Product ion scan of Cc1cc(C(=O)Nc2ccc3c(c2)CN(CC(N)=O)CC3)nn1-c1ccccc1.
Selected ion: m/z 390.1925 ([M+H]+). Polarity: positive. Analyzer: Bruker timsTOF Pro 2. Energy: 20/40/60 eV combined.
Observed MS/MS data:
>30%: 185.0720	345.1723	390.1931
5-30%: 142.0535
<5%: 116.0504	130.0657	159.0920	187.0876	304.1458
CCS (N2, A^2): 212.1
